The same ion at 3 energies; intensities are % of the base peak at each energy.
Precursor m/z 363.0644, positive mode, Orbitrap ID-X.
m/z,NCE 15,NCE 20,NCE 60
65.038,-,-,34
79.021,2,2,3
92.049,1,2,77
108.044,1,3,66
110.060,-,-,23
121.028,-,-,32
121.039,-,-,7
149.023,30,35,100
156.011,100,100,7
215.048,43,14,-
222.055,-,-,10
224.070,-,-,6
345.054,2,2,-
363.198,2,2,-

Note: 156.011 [C6H6NO2S+] is the top peak at low CE, replaced by 149.023 [C8H5O3+] once the energy is high.
Precursor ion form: [M+H]+
What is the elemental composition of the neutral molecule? C16H14N2O6S
Please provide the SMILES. CC(=O)NS(=O)(=O)c1ccc(NC(=O)c2ccccc2C(=O)O)cc1
Common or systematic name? Phthalylsulfacetamide
